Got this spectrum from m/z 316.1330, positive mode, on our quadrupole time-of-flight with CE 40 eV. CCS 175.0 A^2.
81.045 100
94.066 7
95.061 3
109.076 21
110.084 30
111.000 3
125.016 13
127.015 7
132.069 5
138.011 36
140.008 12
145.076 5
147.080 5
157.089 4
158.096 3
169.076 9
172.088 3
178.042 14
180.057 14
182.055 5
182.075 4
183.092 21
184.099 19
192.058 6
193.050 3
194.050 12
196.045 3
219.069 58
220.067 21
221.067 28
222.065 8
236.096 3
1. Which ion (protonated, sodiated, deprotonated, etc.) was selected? [M+H]+
2. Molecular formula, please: C16H18ClN5
3. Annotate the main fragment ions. 219.069 C12H12ClN2+; 183.092 C12H11N2+; 110.084 C6H10N2+; 109.076 C6H9N2+; 81.045 C4H5N2+
4. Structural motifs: benzene ring, pyrazole, aryl chloride
5. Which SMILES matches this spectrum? CC(C)c1c(NCc2cn[nH]c2)cnn1-c1ccccc1Cl
